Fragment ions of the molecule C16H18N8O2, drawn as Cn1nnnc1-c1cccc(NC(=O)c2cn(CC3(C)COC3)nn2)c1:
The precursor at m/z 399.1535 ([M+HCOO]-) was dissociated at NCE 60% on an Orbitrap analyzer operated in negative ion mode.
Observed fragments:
44.9977	7
104.0376	3	C6H4N2-
117.0454	5	C7H5N2-
131.0483	100	C7H5N3-
141.0453	3
146.0719	3	C8H8N3-
155.0484	24
170.0354	8	C9H4N3O-
174.0779	42	C8H8N5-
183.0433	3
197.0463	6	C10H5N4O-
198.0780	5
